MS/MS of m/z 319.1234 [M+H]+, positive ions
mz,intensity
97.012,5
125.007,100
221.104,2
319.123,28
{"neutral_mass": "318.1150", "candidate_formulas": "C15H24ClO3P (+3.0 ppm), C15H18N4O2S (+3.4 ppm), C9H20F2N4O4S (-3.8 ppm), C12H22ClF3N2S (+5.3 ppm), C20H18N2S (-9.3 ppm); 57 CHNOPSFCl formulas within 10 ppm", "formula": "C15H18N4O2S", "smiles": "COc1ccnc(N2CCN(C(=O)c3ccc(C)s3)CC2)n1", "instrument": "Bruker timsTOF Pro 2", "collision_energy": "stepped 20/40/60 eV", "ccs": "167.1"}
